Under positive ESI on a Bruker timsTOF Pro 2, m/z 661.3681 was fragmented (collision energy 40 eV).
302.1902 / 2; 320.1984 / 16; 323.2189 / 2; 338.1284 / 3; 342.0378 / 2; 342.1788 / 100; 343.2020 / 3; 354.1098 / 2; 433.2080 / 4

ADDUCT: [2M+Na]+
FORMULA: C17H25N3O3
